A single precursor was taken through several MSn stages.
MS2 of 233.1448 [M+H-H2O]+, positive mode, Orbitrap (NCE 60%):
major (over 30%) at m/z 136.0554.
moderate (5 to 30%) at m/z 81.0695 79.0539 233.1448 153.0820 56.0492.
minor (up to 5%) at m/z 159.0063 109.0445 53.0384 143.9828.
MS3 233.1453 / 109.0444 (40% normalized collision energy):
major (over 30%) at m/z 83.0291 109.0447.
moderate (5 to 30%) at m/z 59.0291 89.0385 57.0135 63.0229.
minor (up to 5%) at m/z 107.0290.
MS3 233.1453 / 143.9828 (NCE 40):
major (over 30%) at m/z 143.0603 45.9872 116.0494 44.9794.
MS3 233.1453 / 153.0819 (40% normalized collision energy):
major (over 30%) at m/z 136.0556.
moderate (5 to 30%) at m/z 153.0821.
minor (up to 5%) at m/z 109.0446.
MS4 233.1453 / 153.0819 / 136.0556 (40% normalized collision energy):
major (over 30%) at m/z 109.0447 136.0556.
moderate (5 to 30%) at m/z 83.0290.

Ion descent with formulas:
C14H18FN2+, minus C7H12N2 gives C7H6F+
{"formula": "C14H19FN2O", "smiles": "Cc1cc(F)cc(C(=O)NC2CCCC2CN)c1"}
